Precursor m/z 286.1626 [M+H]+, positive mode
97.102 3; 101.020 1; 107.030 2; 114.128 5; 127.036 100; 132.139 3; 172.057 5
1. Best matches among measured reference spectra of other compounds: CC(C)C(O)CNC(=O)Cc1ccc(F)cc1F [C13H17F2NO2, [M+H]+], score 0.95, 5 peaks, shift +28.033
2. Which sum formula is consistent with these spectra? C15H21F2NO2
3. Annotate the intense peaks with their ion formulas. 172.057 C8H8F2NO+, 127.036 C7H5F2+, 114.128 C7H16N+
4. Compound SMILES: CC(C)(C)CC(CO)NC(=O)Cc1ccc(F)c(F)c1
5. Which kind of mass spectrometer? Bruker timsTOF Pro 2
6. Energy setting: 40 eV
7. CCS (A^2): 165.5
